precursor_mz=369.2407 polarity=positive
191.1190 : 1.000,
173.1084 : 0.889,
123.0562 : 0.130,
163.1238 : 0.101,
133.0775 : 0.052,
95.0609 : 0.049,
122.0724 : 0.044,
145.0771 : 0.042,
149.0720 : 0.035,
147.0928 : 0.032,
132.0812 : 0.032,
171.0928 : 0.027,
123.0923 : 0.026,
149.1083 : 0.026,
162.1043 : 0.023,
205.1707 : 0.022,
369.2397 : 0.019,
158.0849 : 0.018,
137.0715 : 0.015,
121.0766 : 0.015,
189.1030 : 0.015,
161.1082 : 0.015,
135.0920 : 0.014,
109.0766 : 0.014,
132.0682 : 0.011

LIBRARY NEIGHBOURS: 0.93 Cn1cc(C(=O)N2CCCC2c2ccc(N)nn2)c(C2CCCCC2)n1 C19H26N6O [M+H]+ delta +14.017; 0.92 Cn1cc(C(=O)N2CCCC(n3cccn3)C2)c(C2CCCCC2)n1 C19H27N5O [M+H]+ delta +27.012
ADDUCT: [M+H]+
NEUTRAL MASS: 368.2325
FORMULA: C20H28N6O
SMILES: Cn1cc(C(=O)NCc2nnc(C3CC3)n2C2CC2)c(C2CCCCC2)n1
INSTRUMENT: Bruker timsTOF Pro 2
COLLISION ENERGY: 40 eV
CCS: 198.4
